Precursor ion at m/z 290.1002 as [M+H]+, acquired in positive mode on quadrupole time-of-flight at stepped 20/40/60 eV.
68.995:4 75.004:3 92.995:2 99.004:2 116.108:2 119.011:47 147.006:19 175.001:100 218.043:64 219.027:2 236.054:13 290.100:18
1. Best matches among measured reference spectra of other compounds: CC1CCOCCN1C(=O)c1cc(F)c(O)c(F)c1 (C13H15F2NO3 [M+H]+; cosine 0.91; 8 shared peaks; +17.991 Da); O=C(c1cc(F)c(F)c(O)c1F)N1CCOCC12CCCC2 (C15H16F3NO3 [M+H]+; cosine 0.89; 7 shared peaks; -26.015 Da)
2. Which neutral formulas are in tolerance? C8H20FN3O3S2 (-0.3 ppm), C13H14F3NO3 (+1.2 ppm), C8H12FN7O4 (-1.9 ppm), C19H12FNO (+9.1 ppm); 37 CHNOPSFCl formulas within 10 ppm
3. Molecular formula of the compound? C13H14F3NO3
4. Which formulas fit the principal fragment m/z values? 236.054 C9H9F3NO3+; 218.043 C9H7F3NO2+; 175.001 C7H2F3O2+; 147.006 C6H2F3O+; 119.011 C5H2F3+
5. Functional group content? amide; phenol; benzene ring; aryl fluoride
6. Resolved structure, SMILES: CC1CCOCCN1C(=O)c1cc(F)c(F)c(O)c1F
